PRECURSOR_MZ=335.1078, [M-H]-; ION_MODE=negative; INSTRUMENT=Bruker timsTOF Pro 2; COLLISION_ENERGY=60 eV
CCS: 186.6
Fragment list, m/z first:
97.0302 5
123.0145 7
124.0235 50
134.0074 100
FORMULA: C16H20N2O4S
PRECURSOR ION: C16H19N2O4S-
FRAGMENTS: 134.0074 C7H4NS-, 97.0302 C5H5O2-
SMILES: COCC(C)(CC(=O)O)NC(=O)CCc1nc2ccccc2s1
